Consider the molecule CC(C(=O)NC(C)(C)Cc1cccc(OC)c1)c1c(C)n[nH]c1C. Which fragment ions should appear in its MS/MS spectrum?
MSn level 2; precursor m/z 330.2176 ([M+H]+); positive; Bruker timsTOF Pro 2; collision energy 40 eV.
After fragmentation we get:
ProductMz | Rel. Int. (%) | Ion
121.0654 | 20 | C8H9O+
123.0921 | 100 | C7H11N2+
151.0877 | 3 | C8H11N2O+
163.1126 | 3 | C11H15O+
168.1137 | 8 | C8H14N3O+
